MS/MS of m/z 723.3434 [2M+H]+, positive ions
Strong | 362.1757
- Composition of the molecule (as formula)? C23H23NO3
- Determine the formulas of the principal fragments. 362.1757 C23H24NO3+
- MS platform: Bruker timsTOF Pro 2
- Collision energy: 20 eV
- Collision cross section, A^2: 259.8
